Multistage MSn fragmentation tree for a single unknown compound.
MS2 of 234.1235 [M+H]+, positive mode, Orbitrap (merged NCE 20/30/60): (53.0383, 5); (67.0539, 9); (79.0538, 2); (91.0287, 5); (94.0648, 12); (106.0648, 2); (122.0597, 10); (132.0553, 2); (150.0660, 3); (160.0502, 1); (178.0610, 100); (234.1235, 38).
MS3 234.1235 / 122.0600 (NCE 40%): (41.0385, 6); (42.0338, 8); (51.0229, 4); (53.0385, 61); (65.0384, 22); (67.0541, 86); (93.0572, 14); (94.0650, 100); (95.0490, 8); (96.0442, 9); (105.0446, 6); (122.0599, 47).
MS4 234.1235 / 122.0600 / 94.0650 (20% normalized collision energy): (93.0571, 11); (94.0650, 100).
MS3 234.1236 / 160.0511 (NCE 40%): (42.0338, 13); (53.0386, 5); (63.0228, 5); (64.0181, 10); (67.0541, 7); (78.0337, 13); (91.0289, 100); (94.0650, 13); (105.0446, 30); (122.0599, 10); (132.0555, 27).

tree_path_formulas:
C12H16N3O2+, minus C4H10O gives C8H6N3O+
FORMULA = C12H15N3O2
SMILES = CCC(C)n1ncc2c(C(=O)O)cc(C)nc21
